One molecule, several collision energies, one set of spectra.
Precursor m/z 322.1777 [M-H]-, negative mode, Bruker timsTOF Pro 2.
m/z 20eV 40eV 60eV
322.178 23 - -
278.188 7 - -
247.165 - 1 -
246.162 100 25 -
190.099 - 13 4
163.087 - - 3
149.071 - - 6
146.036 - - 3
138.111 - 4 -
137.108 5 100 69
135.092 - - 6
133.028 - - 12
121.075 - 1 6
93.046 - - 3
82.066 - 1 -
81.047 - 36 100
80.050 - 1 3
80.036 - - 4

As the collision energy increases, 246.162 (C14H20N3O-) gives way to 81.047 (C4H5N2-) as the dominant ion.
fragments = 246.162 C14H20N3O-, 190.099 C10H12N3O-, 137.108 C8H13N2-, 81.047 C4H5N2-
formula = C16H25N3O4
smiles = COC1CC(CC(=O)O)N(C(=O)c2cnn(CC(C)C)c2C)C1
